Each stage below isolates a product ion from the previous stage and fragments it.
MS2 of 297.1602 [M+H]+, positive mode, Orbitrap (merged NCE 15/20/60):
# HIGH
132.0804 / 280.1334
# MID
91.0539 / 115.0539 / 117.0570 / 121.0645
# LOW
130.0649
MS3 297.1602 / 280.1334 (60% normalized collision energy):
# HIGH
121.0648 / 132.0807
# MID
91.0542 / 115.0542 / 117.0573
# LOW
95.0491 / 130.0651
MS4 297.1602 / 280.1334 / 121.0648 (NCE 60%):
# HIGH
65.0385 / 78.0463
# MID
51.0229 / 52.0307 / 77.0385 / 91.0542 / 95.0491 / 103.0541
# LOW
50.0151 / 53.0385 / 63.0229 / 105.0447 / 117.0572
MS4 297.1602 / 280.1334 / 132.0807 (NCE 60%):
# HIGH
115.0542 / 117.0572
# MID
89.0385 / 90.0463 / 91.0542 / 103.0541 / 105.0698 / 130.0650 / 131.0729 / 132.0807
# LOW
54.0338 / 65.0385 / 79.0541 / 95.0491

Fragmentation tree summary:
C18H21N2O2+, minus H3N gives C18H18NO2+, minus C10H9NO gives C8H9O+
C18H21N2O2+, minus H3N gives C18H18NO2+, minus C9H8O2 gives C9H10N+
1. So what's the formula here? C18H20N2O2
2. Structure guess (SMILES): NC1c2ccccc2CC1NC(=O)Cc1cccc(OC)c1
